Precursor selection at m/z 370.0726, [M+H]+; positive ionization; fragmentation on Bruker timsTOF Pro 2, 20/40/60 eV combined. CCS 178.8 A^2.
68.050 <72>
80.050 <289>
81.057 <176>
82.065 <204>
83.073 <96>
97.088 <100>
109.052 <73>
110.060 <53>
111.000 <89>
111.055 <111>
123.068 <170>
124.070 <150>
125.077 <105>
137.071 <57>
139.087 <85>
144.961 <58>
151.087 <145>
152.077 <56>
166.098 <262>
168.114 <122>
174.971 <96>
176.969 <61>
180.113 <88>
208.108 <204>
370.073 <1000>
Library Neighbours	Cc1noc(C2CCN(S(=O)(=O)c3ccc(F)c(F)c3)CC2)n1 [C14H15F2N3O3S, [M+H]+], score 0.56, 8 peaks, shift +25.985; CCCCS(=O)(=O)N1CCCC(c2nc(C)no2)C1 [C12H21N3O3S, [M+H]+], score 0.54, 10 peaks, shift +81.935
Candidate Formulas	C10H14F2N5O6P (+0.9 ppm), C16H17Cl2N3O3 (+1.7 ppm), C10H18ClF2NO9 (+4.1 ppm), C10H17ClF4N3O3P (+5.7 ppm); 142 CHNOPSFCl formulas within 10 ppm
Formula	C16H17Cl2N3O3
Precursor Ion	C16H18Cl2N3O3+
Smiles	Cc1noc(C2CCCN(C(=O)COc3ccc(Cl)cc3Cl)C2)n1
